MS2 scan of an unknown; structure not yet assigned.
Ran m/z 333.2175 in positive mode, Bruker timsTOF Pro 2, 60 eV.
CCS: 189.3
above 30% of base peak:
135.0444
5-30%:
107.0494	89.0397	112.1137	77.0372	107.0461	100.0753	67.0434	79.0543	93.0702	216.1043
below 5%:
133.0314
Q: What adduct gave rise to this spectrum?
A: [M+H]+
Q: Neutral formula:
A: C19H28N2O3
Q: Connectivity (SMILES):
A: c1ccc(C(=O)O)cc1CN1CCC(CCN2CCOCC2)CC1
